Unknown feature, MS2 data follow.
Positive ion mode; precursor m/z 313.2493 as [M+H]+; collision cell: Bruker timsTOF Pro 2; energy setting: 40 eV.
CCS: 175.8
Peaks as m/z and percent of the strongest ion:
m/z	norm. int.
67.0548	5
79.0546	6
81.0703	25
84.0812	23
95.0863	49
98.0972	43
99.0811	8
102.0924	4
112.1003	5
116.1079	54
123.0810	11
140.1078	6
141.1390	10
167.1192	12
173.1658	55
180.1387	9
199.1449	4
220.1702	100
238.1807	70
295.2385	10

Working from [M+H]+: M = 313.2493 - 1.0073 = 312.2420 Da.
A 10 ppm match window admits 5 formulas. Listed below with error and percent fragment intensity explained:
C17H32N2O3 +2.3 ppm, 80%
C15H29FN6 -5.6 ppm, 65%
C12H30F2N6O -9.3 ppm, 42%
The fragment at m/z 238.1807 argues against C15H29FN6, since only C17H32N2O3 gives a fit, namely C14H24NO2+.
Most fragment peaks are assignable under C17H32N2O3, so it is kept (+2.3 ppm, RDBE 3).
The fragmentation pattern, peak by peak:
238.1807 C14H24NO2+, loss of C3H9NO
220.1702 C14H22NO+, loss of C3H11NO2
173.1658 C9H21N2O+, loss of C8H12O2
116.1079 C6H14NO+, loss of C11H19NO2
98.0972 C6H12N+, loss of C11H21NO3
95.0863 C7H11+, loss of C10H22N2O3
81.0703 C6H9+, loss of C11H24N2O3
Annotated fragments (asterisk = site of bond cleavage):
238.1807 *C(C)CN(CC(*)C)C(=O)CC1(O)CCCCC1
173.1658 *N1CC(C)N(CCOC)C(C)C1
95.0863 *CC1(*)CCCCC1
81.0703 *C1(*)CCCCC1
The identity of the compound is COCCN1C(C)CN(C(=O)CC2(O)CCCCC2)CC1C, formula C17H32N2O3.
